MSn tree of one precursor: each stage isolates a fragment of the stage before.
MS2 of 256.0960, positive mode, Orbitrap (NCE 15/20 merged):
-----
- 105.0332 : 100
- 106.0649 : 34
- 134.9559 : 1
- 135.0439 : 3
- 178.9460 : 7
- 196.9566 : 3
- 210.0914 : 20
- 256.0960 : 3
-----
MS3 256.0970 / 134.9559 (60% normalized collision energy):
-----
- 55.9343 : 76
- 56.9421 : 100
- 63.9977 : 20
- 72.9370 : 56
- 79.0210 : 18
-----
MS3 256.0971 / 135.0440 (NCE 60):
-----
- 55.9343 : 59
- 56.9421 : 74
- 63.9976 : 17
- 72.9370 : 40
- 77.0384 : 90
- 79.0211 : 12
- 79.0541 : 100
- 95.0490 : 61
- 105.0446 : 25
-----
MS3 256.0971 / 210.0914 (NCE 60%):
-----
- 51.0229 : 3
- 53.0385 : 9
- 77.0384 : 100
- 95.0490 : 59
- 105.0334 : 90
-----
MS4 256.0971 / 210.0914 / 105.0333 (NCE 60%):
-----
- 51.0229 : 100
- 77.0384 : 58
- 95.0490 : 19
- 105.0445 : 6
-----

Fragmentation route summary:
C15H14NO3+, minus C7H7NO gives C8H7O2+
C15H14NO3+, minus CH2O2 gives C14H12NO+, minus C7H7N gives C7H5O+
Adduct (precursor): [M+H]+
Neutral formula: C15H13NO3
Candidate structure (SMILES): O=C(NC(C(=O)O)c1ccccc1)c1ccccc1
